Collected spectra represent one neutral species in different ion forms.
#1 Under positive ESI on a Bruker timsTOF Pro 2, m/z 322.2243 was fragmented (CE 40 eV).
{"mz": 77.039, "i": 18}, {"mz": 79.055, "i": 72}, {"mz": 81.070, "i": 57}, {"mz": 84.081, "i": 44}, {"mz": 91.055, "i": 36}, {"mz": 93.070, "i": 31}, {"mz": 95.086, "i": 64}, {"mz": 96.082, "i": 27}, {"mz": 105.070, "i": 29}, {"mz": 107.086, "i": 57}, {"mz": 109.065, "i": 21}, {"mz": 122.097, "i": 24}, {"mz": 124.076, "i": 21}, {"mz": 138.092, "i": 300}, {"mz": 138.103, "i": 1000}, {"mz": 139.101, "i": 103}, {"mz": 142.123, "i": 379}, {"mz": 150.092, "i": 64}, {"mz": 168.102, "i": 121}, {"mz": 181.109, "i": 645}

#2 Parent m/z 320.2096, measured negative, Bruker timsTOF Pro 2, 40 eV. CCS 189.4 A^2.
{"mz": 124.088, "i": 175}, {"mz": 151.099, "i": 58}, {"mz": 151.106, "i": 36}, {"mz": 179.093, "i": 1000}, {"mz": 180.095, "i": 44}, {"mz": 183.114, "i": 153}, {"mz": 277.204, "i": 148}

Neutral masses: 321.2170 from 322.2243 as [M+H]+; 321.2169 from 320.2096 as [M-H]-.
formula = C16H27N5O2
fragments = from the [M-H]- precursor, 277.204 C15H25N4O-; 183.114 C9H15N2O2-; 179.093 C8H11N4O-; 151.099 C7H11N4-; 124.088 C6H10N3-
smiles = CC(C)(C)c1nc(CNC(=O)N2CCC3(CCOCC3)C2)n[nH]1
